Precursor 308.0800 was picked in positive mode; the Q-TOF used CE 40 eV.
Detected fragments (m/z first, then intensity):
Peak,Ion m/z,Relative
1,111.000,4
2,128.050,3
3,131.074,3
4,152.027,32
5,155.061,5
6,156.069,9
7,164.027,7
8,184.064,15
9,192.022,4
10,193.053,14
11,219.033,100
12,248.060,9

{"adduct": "[M+H]+", "formula": "C14H14ClN3O3", "smiles": "COC(=O)CNC(=O)c1cnn(-c2ccccc2Cl)c1C"}
